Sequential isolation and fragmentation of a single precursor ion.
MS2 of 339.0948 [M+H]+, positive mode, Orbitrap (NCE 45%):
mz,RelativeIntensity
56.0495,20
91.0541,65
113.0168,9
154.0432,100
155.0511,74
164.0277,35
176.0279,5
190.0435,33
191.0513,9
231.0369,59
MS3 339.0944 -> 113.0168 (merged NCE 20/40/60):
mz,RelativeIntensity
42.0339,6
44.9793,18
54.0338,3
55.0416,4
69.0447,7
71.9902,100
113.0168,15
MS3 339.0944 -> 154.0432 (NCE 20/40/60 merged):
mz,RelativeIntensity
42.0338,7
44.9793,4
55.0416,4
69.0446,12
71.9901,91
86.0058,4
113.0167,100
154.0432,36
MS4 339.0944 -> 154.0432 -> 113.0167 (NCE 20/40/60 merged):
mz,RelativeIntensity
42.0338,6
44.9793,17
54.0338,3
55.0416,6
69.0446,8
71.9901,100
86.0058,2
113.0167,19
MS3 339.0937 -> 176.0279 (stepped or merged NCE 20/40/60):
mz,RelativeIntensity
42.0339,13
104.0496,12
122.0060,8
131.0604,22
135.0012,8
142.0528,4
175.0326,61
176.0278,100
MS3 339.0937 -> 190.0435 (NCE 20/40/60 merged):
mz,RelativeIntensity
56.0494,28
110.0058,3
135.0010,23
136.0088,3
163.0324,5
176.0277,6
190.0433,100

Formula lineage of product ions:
C14H19N4O2S2+ -(C10H14N2O2S)-> C4H5N2S+
C14H19N4O2S2+ -(C8H11NO2S)-> C6H8N3S+ -(C2H3N)-> C4H5N2S+
formula	C14H18N4O2S2
name	N,3-dimethyl-N-(1-phenylmethanesulfonylazetidin-3-yl)-1,2,4-thiadiazol-5-amine
smiles	Cc1nsc(N(C)C2CN(S(=O)(=O)Cc3ccccc3)C2)n1
